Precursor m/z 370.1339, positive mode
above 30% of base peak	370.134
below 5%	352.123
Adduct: [M+H]+
Neutral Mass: 369.1271
Formula: C15H20FN5O3S
Smiles: CC(O)c1nnc(N2CCN(S(=O)(=O)c3ccc(F)cc3)CC2)n1C
Instrument: Orbitrap ID-X
Collision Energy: NCE 20
